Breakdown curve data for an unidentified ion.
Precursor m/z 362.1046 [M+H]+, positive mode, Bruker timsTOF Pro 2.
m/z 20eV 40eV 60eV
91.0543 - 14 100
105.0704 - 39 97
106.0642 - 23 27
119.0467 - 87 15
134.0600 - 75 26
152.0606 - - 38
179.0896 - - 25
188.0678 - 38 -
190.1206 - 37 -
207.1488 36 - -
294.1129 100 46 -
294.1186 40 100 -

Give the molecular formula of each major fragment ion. 134.0600 C8H8NO+; 119.0467 C8H7O+; 106.0642 C7H8N+; 105.0704 C8H9+; 91.0543 C7H7+. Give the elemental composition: C18H19NO5S. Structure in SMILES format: OC(=O)C1CCN(S(=O)(=O)Cc2cccc(OC)c2)c2ccccc21.
